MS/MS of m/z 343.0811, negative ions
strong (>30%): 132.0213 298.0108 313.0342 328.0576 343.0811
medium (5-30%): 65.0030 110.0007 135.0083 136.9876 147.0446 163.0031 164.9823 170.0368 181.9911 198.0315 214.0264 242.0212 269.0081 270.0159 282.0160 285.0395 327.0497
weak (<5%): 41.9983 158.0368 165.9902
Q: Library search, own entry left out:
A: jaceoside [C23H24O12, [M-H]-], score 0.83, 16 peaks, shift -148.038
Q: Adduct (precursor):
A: [M-H]-
Q: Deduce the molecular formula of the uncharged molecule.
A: C18H16O7
Q: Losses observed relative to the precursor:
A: CH3 (a methyl radical) to 328.0576
Q: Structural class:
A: O-methylated flavonoids
Q: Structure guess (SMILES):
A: COc1ccc(-c2cc(=O)c3c(O)c(OC)c(O)cc3o2)cc1OC
Q: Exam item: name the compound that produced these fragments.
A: Eupatilin
Q: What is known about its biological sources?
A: Chrysanthemum indicum, Artemisia argyi and 39 more
Q: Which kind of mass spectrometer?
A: Orbitrap ID-X, MSn scans merged into one pseudo-MS2
Q: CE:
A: merged NCE 20/30/40/60
